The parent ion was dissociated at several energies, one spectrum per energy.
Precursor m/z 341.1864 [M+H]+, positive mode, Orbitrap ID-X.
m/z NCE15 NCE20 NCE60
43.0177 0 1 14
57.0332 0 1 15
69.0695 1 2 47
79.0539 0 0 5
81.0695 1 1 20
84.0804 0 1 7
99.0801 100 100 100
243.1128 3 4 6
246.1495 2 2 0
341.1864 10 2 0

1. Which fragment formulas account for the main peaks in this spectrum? 99.0801 C6H11O+, 81.0695 C6H9+, 69.0695 C5H9+, 57.0332 C3H5O+, 43.0177 C2H3O+
2. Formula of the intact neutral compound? C20H24N2O3
3. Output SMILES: CCN(C(=O)c1ccnc(OCC2CCOCC2)c1)c1ccccc1
